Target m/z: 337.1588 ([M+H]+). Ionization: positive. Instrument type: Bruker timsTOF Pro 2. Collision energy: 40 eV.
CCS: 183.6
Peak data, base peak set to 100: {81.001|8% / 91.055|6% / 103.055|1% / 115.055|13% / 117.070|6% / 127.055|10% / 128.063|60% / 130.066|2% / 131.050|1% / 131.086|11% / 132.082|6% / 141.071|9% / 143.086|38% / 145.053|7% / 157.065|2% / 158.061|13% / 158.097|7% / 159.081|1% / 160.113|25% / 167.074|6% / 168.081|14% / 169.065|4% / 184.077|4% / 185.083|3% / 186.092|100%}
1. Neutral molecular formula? C17H24N2O3S
2. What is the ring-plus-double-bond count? 7
3. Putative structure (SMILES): CC(CCS(C)(=O)=O)NC(=O)N1CCC=C(c2ccccc2)C1
